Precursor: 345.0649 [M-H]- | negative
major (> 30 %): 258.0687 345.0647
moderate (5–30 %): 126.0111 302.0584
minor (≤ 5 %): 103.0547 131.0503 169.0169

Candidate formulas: C17H15ClN2O4 (+0.4 ppm), C12H20F2O5S2 (+0.4 ppm), C13H16FN2O6P (-2.4 ppm), C10H12ClFN8O3 (+4.9 ppm), C9H20Cl2N6O2S (-6.9 ppm); 113 CHNOPSFCl formulas within 10 ppm. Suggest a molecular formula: C17H15ClN2O4. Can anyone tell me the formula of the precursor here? C17H14ClN2O4-. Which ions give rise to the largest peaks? 302.0584 C16H13ClNO3-, 258.0687 C15H13ClNO-, 126.0111 C6H5ClN-. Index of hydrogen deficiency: 11. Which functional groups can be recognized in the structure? carboxylic acid; amide; benzene ring; aryl chloride. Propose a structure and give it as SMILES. NC(=O)c1cc(NC(=O)CCc2ccc(C(=O)O)cc2)ccc1Cl. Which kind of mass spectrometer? Bruker timsTOF Pro 2. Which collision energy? 20/40/60 eV combined. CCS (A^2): 186.6.
